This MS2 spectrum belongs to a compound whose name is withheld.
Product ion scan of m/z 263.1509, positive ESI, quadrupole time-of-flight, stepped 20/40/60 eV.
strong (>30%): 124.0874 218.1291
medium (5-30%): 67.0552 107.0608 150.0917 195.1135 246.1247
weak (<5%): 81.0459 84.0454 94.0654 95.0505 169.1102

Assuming [M+H]+, what neutral mass results? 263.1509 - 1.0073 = 262.1436 Da.
8 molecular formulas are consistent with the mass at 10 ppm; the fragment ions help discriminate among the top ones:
C10H19FN4O3 -1.9 ppm, 46%
C13H18N4O2 +2.5 ppm, 69%
C8H19ClN8 +5.7 ppm, 41%
C8H18F4N4O +7.4 ppm, 7%
The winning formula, C13H18N4O2, shows a +2.5 ppm deviation and RDBE 7.
Fragment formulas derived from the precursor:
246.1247 C13H16N3O2+, loss of ammonia (H3N)
218.1291 C12H16N3O+, loss of formamide (or NH3 + CO) (CH3NO)
195.1135 C10H15N2O2+, loss of C3H4N2
150.0917 C9H12NO+, loss of C4H7N3O
124.0874 C6H10N3+, loss of C7H9NO2
107.0608 C6H7N2+, loss of C7H12N2O2
67.0552 C5H7+, loss of C8H12N4O2
Which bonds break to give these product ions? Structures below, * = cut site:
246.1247 *C(=O)C(C)(Cn1cccn1)NC(=O)C1CC=CC1
218.1291 *C(C)(Cn1cccn1)NC(=O)C1CC=CC1
195.1135 *CC(C)(NC(=O)C1CC=CC1)C(N)=O
150.0917 *CC(*)(C)NC(=O)C1CC=CC1
These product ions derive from C(N)(=O)C(C)(Cn1cccn1)NC(=O)C1CC=CC1, molecular formula C13H18N4O2.
